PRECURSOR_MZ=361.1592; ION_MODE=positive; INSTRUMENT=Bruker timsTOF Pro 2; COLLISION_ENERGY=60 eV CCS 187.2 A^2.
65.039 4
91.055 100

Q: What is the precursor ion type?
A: [M+H]+
Q: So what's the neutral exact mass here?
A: 360.1508
Q: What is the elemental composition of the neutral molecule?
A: C19H24N2O3S
Q: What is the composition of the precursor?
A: C19H25N2O3S+
Q: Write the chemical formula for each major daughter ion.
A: 91.055 C7H7+, 65.039 C5H5+
Q: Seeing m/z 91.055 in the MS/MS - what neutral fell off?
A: C12H18N2O3S
Q: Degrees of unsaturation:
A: 9
Q: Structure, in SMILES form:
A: C1CN(Cc2ccccc2)CC(CNS(=O)(=O)Cc2ccccc2)O1
Q: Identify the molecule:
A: N-[(4-benzylmorpholin-2-yl)methyl]-1-phenylmethanesulfonamide
